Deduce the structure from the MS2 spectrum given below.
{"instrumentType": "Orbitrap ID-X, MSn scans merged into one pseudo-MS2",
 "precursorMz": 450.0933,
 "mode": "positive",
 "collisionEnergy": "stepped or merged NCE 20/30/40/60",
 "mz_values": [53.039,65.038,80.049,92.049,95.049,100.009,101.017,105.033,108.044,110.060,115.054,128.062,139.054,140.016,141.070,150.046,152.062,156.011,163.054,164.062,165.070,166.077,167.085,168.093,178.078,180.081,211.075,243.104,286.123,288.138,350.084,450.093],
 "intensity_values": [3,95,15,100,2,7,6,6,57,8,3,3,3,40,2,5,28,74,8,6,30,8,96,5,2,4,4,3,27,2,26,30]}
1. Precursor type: [M+H]+
2. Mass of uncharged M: 449.0868
3. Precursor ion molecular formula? C23H20N3O3S2+
4. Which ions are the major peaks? 167.085 C13H11+; 156.011 C6H6NO2S+; 92.049 C6H6N+
5. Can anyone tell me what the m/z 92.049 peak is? C6H6N+
6. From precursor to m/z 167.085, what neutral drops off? C10H9N3O3S2
7. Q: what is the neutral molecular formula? C23H19N3O3S2
8. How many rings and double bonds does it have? 16
9. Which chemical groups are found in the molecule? amide, sulfonamide, benzene ring, thiazole
10. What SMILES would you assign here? c1cc(S(=O)(=O)Nc2nccs2)ccc1NC(=O)C(c1ccccc1)c1ccccc1
